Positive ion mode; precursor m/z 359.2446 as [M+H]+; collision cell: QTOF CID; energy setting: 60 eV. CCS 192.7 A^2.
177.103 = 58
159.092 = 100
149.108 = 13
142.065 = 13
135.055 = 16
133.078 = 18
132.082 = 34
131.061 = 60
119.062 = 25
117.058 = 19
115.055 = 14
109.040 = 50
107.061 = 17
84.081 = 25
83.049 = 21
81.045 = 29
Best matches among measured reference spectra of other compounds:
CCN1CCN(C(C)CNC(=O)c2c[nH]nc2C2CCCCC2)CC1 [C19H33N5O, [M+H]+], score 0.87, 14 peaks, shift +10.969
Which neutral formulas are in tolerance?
C20H30N4O2 (+1.2 ppm), C20H38OS2 (+2.6 ppm), C19H34O6 (+5.0 ppm), C13H27FN10O (+5.6 ppm), C16H26N10 (+8.7 ppm); 25 CHNOPSFCl formulas within 10 ppm
Molecular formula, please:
C20H30N4O2
Can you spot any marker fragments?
84.081 = tetrahydropyridinium (piperidine type)
Substructures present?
amide; piperidine; pyrazole
Suggested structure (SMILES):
O=C(NC1CCN(C(=O)c2c[nH]nc2C2CCCCC2)CC1)C1CC1C
Q: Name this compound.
N-[1-(3-cyclohexyl-1H-pyrazole-4-carbonyl)piperidin-4-yl]-2-methylcyclopropane-1-carboxamide
